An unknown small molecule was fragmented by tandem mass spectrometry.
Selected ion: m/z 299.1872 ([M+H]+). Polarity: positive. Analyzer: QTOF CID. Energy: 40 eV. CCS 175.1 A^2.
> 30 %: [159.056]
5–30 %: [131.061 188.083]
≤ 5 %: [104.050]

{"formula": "C17H22N4O", "smiles": "Cc1cnc2cc(C(=O)NCC3CCN(C4CC4)C3)ccn12"}
